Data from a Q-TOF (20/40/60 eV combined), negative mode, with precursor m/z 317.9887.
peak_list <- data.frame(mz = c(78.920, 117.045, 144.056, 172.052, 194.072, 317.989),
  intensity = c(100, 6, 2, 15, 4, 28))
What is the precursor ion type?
[M-H]-
What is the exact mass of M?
318.9956
Chemical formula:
C13H10BrN3O2
Major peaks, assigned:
194.072 C12H8N3-, 172.052 C9H6N3O-, 117.045 C7H5N2-, 78.920 Br-
Diagnostic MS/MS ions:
78.920 = bromide
Q: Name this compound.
N-[(1H-1,3-benzodiazol-2-yl)methyl]-2-bromofuran-3-carboxamide
Structure, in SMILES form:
O=C(NCc1nc2ccccc2[nH]1)c1ccoc1Br
